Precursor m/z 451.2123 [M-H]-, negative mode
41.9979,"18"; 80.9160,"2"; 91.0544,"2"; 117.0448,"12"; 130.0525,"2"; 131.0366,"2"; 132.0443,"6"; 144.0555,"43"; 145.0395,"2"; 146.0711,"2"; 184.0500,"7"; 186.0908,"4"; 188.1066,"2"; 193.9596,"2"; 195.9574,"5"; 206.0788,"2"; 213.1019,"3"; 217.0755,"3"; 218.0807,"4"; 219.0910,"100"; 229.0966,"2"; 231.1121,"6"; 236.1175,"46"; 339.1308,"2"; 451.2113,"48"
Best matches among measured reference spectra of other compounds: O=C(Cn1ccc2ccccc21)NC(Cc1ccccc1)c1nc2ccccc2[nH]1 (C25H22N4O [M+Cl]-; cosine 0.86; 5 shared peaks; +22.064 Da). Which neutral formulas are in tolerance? C17H34Cl2N8O2 (+3.1 ppm), C28H28N4O2 (-3.6 ppm), C15H30ClFN10O3 (+4.6 ppm); 76 CHNOPSFCl formulas within 5 ppm. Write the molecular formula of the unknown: C28H28N4O2. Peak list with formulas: 236.1175 C15H14N3-; 219.0910 C15H11N2-; 144.0555 C8H6N3-. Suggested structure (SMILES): c1cccc2nc(C(Cc3ccccc3)NC(=O)C(C(C)C)N3Cc4ccccc4C3=O)[nH]c12. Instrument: Orbitrap ID-X. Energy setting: NCE 20/30/45/60 merged.
